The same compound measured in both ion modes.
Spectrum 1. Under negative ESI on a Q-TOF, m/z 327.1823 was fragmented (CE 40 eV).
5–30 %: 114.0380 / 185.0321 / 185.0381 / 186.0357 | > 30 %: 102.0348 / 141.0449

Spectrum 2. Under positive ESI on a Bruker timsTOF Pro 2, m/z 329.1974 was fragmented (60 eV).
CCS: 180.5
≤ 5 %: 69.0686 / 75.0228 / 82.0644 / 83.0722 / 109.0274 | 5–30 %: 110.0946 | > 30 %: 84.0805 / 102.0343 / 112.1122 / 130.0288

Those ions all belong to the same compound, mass 328.1896 from 327.1823 as [M-H]-; 328.1901 from 329.1974 as [M+H]+.
Elemental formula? C18H24N4O2. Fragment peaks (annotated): from the [M-H]- precursor, 141.0449 C9H5N2-; 102.0348 C7H4N-. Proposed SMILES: CCN1CCC(N(C)C(=O)CNC(=O)c2ccc(C#N)cc2)CC1.
